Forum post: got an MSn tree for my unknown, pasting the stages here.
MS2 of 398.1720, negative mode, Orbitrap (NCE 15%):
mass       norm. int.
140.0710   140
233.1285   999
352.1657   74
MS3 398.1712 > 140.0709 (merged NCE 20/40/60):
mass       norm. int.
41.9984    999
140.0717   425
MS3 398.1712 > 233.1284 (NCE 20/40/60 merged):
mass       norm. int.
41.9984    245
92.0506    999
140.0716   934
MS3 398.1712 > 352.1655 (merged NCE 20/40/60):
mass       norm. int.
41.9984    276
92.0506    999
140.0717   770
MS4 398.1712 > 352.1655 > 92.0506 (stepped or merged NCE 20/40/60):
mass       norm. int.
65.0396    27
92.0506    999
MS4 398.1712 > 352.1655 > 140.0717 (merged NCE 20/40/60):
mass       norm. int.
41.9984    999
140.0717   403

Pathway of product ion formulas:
C21H24N3O5- -(C14H14N2O3)-> C7H10NO2-
C21H24N3O5- -(C8H7NO3)-> C13H17N2O2-
C21H24N3O5- -(CH2O2)-> C20H22N3O3- -(C14H16N2O3)-> C6H6N-
C21H24N3O5- -(CH2O2)-> C20H22N3O3- -(C13H12N2O)-> C7H10NO2-
1. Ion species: [M+HCOO]-
2. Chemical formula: C20H23N3O3
3. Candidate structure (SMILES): O=C(Nc1ccccc1)NC1CCCC(OC(=O)Nc2ccccc2)C1
